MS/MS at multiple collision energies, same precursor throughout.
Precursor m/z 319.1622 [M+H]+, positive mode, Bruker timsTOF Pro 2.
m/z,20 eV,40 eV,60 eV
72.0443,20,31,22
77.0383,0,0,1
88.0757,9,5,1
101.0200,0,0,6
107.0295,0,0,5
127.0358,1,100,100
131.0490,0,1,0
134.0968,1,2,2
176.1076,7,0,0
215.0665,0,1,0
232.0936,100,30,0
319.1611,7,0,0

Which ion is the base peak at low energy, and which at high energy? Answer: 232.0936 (C14H12F2N+) and 127.0358 (C7H5F2+), respectively.
1. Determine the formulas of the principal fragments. 232.0936 C14H12F2N+; 127.0358 C7H5F2+; 72.0443 C3H6NO+
2. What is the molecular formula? C18H20F2N2O
3. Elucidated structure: CN(C)C(=O)CC(NCc1cc(F)cc(F)c1)c1ccccc1
